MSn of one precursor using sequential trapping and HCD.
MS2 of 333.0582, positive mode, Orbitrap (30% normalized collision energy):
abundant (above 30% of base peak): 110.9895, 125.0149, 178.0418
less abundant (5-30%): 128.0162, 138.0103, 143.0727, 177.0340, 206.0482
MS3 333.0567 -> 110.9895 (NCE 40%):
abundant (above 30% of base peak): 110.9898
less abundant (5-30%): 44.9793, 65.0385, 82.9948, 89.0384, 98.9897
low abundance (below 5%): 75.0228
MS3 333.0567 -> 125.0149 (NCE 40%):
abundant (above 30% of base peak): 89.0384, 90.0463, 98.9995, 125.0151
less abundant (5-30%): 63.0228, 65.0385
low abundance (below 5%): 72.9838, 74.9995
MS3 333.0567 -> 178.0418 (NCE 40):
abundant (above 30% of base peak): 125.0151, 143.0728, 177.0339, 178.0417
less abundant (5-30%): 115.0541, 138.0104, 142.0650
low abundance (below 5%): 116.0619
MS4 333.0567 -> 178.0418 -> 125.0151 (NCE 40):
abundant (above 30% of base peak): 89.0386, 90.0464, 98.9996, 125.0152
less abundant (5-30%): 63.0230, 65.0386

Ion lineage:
C15H14ClN4OS+ -(C10H11ClN4)-> C5H3OS+
C15H14ClN4OS+ -(C8H8N4OS)-> C7H6Cl+
adduct	[M+H]+
formula	C15H13ClN4OS
smiles	O=C(NCc1cn(Cc2ccccc2Cl)nn1)c1cccs1
